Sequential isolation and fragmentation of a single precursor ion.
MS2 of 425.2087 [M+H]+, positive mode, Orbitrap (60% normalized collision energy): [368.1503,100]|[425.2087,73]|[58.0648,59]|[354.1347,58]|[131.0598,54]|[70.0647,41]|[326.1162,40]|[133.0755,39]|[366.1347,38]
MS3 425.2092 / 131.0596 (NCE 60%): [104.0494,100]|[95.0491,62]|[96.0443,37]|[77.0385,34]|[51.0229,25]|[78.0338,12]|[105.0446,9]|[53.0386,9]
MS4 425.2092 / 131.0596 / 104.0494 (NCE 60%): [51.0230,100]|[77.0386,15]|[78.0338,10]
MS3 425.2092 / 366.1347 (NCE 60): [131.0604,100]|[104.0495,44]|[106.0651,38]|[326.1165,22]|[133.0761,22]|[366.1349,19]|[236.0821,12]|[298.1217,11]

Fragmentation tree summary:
C25H25N6O+, minus C3H9N gives C22H16N5O+
formula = C25H24N6O
name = meta-Hoechst
smiles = CN1CCN(c2ccc3nc(-c4ccc5nc(-c6cccc(O)c6)[nH]c5c4)[nH]c3c2)CC1
